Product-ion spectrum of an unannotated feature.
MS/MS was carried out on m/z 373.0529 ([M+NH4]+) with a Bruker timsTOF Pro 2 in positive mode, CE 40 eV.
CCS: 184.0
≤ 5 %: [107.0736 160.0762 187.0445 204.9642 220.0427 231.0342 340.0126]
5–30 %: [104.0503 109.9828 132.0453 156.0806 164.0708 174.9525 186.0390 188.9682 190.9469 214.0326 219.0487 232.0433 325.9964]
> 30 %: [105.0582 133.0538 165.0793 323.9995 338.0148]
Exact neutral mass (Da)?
355.0184
Q: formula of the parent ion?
C14H17N2O6S2+
Fragment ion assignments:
338.0148 C14H12NO5S2+, 323.9995 C13H10NO5S2+, 133.0538 C8H7NO+, 105.0582 C7H7N+, 104.0503 C7H6N+
Label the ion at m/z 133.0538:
C8H7NO+
For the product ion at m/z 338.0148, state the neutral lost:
H5NO
Composition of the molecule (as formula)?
C14H13NO6S2
Unsaturation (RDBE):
9
What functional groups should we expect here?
carboxylic acid, ester, methoxy, aniline nitrogen, sulfonamide, benzene ring, thiophene
What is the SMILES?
COC(=O)c1ccc(C)c(NS(=O)(=O)c2cc(C(=O)O)cs2)c1
